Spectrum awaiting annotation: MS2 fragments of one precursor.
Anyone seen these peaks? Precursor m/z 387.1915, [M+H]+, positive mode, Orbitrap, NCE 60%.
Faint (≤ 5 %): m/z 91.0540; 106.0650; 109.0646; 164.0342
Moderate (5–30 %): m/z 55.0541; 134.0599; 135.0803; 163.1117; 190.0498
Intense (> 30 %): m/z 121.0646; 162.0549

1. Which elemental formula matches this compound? C21H26N2O5
2. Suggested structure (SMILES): COc1ccc(CC(C)(C)NCC(O)c2cc(O)cc3c2OCC(=O)N3)cc1
3. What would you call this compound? Olodaterol
